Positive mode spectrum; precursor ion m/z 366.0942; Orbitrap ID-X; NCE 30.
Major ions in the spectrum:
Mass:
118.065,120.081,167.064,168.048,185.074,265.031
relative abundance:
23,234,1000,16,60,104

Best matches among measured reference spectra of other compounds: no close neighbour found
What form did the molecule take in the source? [M+H]+
Which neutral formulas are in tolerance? C16H19N3O3S2 (+0.4 ppm), C12H22ClF2NO5S (-1.7 ppm), C15H15F4NO5 (-4.7 ppm); 62 CHNOPSFCl formulas within 5 ppm
Which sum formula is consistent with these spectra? C16H19N3O3S2
Going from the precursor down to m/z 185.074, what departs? C8H7NO2S
Resolved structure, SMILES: CCCc1nc(C)c(C(=O)NS(=O)(=O)N2CCc3ccccc32)s1
